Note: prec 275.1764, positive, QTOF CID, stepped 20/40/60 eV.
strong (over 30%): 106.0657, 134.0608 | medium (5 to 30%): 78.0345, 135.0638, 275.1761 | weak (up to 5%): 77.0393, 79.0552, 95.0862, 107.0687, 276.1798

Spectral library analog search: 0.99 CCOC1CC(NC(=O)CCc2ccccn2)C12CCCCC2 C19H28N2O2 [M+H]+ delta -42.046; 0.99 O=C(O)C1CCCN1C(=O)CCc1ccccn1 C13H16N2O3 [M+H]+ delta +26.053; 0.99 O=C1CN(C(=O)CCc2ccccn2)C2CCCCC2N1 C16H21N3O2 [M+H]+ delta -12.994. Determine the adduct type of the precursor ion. [M+H]+. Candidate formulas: C16H22N2O2 (+3.6 ppm), C11H23ClN6 (+6.8 ppm), C11H22F4N2O (+8.4 ppm), C13H26N2O2S (-8.7 ppm); 10 CHNOPSFCl formulas within 10 ppm. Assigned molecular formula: C16H22N2O2. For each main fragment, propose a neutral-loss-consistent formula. 134.0608 C8H8NO+, 106.0657 C7H8N+, 78.0345 C5H4N+. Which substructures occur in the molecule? amide; pyridine. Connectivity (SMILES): O=C(CCc1ccccn1)NCC12CCCC1OCC2.
